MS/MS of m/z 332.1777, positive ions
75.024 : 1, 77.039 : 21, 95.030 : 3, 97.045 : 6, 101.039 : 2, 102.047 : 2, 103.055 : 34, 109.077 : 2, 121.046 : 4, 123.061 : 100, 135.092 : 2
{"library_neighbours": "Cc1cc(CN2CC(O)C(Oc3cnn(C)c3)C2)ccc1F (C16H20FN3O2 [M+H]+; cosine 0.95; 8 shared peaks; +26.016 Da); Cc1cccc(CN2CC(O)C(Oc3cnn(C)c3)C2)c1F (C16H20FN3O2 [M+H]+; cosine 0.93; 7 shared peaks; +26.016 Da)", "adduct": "[M+H]+", "candidate_formulas": "C18H22FN3O2 (+2.5 ppm), C17H27ClFNO2 (-3.1 ppm), C10H26FN5O4S (+4.4 ppm), C15H26FN3O2S (-7.7 ppm), C16H21F4N3 (+9.9 ppm); 38 CHNOPSFCl formulas within 10 ppm", "formula": "C18H22FN3O2", "fragments": "123.061 C8H8F+; 103.055 C8H7+; 77.039 C6H5+", "rdbe": "9", "smiles": "Cc1ccc(F)cc1CN1CC(C(=O)O)C(c2cnn(C)c2C)C1", "instrument": "Bruker timsTOF Pro 2", "collision_energy": "60 eV", "ccs": "178.8"}
